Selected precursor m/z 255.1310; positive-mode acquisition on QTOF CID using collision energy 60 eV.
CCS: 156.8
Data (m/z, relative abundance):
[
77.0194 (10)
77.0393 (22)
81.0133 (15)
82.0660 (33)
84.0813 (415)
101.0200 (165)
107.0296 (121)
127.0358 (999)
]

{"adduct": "[M+H]+", "formula": "C13H16F2N2O", "smiles": "O=C(Cc1cc(F)ccc1F)NC1CCCNC1", "name": "2-(2,5-difluorophenyl)-N-[(3S)-piperidin-3-yl]acetamide"}
